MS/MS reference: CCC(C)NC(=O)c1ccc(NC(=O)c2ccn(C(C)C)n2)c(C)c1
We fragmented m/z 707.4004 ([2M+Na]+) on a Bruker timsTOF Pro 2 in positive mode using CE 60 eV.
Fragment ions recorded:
ms2 = {
    134.0601: 8,
    137.0713: 9,
    183.0283: 23,
    365.1948: 100
}
